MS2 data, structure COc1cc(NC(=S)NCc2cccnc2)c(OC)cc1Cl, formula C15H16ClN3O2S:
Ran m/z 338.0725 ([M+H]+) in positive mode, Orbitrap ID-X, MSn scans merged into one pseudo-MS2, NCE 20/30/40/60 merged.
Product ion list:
mz, relative abundance
65.0385, 99
66.0463, 70
67.0415, 70
92.0494, 127
93.0572, 1000
109.0759, 67
126.0370, 74
130.0052, 95
151.0322, 784
158.0001, 25
173.0237, 73
188.0471, 79
338.0721, 352
